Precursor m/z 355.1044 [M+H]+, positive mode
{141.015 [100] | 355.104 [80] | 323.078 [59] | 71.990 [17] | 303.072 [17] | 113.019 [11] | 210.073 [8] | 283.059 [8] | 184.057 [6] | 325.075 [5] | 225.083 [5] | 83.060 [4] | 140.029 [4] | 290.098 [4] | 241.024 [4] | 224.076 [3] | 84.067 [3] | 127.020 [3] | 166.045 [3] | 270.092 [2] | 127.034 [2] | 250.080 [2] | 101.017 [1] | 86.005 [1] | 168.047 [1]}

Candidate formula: C15H16F2N4O2S. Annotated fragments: 323.078 C14H13F2N4OS+; 225.083 C11H11F2N2O+; 210.073 C11H10F2NO+; 184.057 C9H8F2NO+; 141.015 C7H3F2O+; 113.019 C6H3F2+; 84.067 C4H8N2+; 83.060 C4H7N2+. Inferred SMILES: c1(F)cccc(F)c1C(=O)N1CCN(c2nc(COC)ns2)CC1. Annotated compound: 1-(2,6-difluorobenzoyl)-4-[3-(methoxymethyl)-1,2,4-thiadiazol-5-yl]piperazine. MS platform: Bruker timsTOF Pro 2. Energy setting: stepped 20/40/60 eV. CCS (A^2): 180.4.
